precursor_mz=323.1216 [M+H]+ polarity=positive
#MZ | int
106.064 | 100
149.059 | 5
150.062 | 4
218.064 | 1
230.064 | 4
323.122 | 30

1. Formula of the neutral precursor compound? C14H13F3N6
2. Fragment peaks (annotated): 230.064 C8H7F3N5+
3. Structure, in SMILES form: CN(CCc1ccncc1)c1ccc2nnc(C(F)(F)F)n2n1
4. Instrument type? Orbitrap ID-X
5. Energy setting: 20% (normalized)
